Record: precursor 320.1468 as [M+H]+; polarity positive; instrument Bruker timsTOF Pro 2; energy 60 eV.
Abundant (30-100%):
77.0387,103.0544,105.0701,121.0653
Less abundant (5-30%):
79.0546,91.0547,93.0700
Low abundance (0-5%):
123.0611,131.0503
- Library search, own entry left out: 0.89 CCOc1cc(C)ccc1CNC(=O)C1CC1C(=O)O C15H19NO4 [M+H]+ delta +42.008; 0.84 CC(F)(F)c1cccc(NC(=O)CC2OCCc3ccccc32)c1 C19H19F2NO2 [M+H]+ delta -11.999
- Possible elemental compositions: C13H17N7O3 (+0.7 ppm), C11H19F2N7S (+1.4 ppm), C18H19F2NO2 (+3.6 ppm), C10H23F2N3O4S (+5.6 ppm), C17H21NO5 (-7.7 ppm); 37 CHNOPSFCl formulas within 10 ppm
- Which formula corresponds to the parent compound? C18H19F2NO2
- Which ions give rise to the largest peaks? 121.0653 C8H9O+, 105.0701 C8H9+, 103.0544 C8H7+, 93.0700 C7H9+, 91.0547 C7H7+, 79.0546 C6H7+, 77.0387 C6H5+
- Which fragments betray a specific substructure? 91.0547 = benzyl/tropylium; 77.0387 = phenyl
- Please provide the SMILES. Cc1ccccc1CC(=O)NC(C)c1cccc(OC(F)F)c1
- What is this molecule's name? N-{1-[3-(difluoromethoxy)phenyl]ethyl}-2-(2-methylphenyl)acetamide
